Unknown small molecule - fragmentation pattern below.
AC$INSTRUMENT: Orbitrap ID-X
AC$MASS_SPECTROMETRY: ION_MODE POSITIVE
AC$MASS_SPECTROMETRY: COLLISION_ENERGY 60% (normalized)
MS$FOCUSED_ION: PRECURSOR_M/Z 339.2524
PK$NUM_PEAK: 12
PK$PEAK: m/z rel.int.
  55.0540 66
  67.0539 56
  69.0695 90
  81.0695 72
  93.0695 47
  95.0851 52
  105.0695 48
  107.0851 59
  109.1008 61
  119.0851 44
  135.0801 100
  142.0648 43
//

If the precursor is [M+H]+, then M = 339.2524 - 1.0073 = 338.2451 Da.
Q: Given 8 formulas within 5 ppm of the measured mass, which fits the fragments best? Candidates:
C18H36F2OS -1.1 ppm, 21%
C14H35N4O3P +1.3 ppm, 21%
C20H34O4 -1.7 ppm, 94%
C21H35FS +2.3 ppm, 81%
C11H28F2N10 -4.5 ppm, 54%
The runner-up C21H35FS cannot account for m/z 135.0801, which C20H34O4 explains as C9H11O+.
Preferred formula C20H34O4 -- -1.7 ppm, RDBE 4, strongest fragment support.
Sub-formulas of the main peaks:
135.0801 C9H11O+, loss of C11H24O3
109.1008 C8H13+, loss of C12H22O4
107.0851 C8H11+, loss of C12H24O4
81.0695 C6H9+, loss of C14H26O4
69.0695 C5H9+, loss of C15H26O4; prenyl cation
67.0539 C5H7+, loss of C15H28O4
55.0540 C4H7+, loss of C16H28O4
The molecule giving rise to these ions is CC1=CC(=O)C2C(C)(C)CCCC2(C)C1CCC(C)(O)C(O)CO (C20H34O4).
